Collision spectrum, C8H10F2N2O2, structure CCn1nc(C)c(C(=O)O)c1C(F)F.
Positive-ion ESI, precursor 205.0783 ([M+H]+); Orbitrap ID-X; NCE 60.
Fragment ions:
HIGH (above 30% of base peak): [42.034 68.013 109.039 137.034 82.029]
MID (5-30%): [53.038 113.051 67.018 109.076]
